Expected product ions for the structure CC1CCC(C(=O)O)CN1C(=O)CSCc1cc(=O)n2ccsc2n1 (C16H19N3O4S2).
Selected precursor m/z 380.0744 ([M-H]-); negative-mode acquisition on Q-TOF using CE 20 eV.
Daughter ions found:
M/Z: 142.087 165.009 170.060 171.069 184.097 195.974 214.055 236.984 302.100 336.084 380.076
I(rel): 100 11 4 2 3 3 95 3 3 3 33
ion: [C7H12NO2-] - - - - - [C9H12NO3S-] - - [C15H18N3O2S2-] [C16H18N3O4S2-]
Collision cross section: 191.1
